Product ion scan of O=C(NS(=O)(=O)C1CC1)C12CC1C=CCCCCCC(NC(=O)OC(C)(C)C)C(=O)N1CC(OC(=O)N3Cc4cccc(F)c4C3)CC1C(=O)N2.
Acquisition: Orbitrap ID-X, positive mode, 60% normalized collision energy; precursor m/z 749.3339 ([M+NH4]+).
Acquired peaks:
peak(67.0539, 7); peak(68.0491, 100) "C4H6N+"; peak(80.0491, 7) "C5H6N+"; peak(91.0539, 13) "C7H7+"; peak(93.0696, 8); peak(110.0961, 12); peak(119.0850, 7); peak(136.1118, 21); peak(145.1009, 14); peak(162.1274, 26); peak(182.0610, 8) "C9H9FNO2+"; peak(190.1221, 6)
